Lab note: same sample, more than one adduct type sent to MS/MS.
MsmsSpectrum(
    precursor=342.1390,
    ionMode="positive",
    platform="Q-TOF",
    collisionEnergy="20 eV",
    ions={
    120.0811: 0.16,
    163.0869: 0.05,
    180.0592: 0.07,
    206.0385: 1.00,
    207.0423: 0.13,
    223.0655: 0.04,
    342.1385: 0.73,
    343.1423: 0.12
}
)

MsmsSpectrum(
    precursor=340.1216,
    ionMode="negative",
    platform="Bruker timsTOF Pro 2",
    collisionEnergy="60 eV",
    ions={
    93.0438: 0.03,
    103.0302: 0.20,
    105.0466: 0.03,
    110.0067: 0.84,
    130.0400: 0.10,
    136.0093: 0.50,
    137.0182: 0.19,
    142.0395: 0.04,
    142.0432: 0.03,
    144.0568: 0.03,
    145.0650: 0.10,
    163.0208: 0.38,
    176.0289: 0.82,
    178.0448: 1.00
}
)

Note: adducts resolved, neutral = 341.1317 from 342.1390 as [M+H]+, 341.1289 from 340.1216 as [M-H]-.
- Empirical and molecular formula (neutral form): C17H19N5OS
- Product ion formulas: from the [M-H]- precursor, 178.0448 C8H8N3S-; 176.0289 C8H6N3S-; 103.0302 C6H3N2-
- Proposed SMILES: CCC(NC(=O)c1sc2nc(C)nc(N)c2c1C)c1ccccn1
